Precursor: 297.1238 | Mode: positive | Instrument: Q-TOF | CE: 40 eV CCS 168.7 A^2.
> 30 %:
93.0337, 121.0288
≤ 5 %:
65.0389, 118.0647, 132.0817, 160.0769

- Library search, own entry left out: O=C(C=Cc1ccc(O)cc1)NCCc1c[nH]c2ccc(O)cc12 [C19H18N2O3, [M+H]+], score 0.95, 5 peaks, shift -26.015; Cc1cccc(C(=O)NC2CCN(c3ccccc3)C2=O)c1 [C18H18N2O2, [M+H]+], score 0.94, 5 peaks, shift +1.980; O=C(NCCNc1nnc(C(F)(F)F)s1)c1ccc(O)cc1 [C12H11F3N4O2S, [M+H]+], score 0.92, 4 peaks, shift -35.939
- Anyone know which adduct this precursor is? [M+H]+
- Which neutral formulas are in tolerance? C9H18ClFN6O2 (+0.5 ppm), C17H16N2O3 (+1.5 ppm), C14H20ClF3O (+3.5 ppm), C9H20N4O5S (+3.7 ppm); 36 CHNOPSFCl formulas within 10 ppm
- Neutral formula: C17H16N2O3
- What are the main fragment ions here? 121.0288 C7H5O2+, 93.0337 C6H5O+, 65.0389 C5H5+
- What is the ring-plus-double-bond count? 11
- Structure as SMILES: O=C1CC(CNC(=O)c2cccc(O)c2)c2ccccc2N1
- Library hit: 3-hydroxy-N-[(2-oxo-1,2,3,4-tetrahydroquinolin-4-yl)methyl]benzamide
